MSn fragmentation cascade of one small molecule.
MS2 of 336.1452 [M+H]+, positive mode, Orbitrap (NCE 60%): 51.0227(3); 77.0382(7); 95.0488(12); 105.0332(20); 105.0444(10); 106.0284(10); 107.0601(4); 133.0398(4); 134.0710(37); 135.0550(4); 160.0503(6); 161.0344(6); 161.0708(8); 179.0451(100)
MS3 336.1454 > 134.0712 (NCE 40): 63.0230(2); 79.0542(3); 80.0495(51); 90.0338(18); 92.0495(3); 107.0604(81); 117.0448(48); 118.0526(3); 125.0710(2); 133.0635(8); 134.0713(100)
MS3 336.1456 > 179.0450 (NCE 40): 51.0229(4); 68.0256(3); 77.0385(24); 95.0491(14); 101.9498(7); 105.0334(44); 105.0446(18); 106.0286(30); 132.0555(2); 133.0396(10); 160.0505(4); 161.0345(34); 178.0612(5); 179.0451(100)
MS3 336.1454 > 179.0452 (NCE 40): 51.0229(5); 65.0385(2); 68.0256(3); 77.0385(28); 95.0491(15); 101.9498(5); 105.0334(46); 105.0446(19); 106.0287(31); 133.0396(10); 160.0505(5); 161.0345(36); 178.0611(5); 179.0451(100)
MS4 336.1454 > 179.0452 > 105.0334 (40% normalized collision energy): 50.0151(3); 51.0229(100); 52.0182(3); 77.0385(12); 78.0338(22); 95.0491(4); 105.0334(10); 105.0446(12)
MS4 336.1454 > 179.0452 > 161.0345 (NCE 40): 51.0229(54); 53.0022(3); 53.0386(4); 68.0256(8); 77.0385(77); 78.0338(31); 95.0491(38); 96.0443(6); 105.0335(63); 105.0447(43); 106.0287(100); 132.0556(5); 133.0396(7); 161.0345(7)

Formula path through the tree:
C18H18N5O2+ -(C11H10N2O2)-> C7H8N3+
Which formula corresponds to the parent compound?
C18H17N5O2
What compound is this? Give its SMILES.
c1(-c2ccco2)cc(C(=O)Nc2ccc3cnn(C(C)C)c3c2)n[nH]1
